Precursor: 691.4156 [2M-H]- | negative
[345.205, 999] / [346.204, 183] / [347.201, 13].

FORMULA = C17H26N6O2
FRAGMENTS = 345.205 C17H25N6O2-
INSTRUMENT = Bruker timsTOF Pro 2
COLLISION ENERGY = 20 eV
CCS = 261.0
